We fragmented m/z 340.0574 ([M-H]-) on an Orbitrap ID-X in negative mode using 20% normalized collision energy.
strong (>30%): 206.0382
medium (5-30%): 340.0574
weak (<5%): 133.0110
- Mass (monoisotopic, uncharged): 341.0657
- What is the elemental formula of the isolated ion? C17H14N3OS2-
- Assign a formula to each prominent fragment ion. 206.0382 C9H8N3OS-
- Formula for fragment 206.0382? C9H8N3OS-
- The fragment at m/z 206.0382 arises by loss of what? C8H6S
- What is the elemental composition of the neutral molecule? C17H15N3OS2
- Ring/double-bond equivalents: 12
- Functional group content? alcohol, benzene ring, pyridine, thiophene, thiazole
- Structure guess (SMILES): CC(O)(CNc1nc2cnccc2s1)c1cc2ccccc2s1
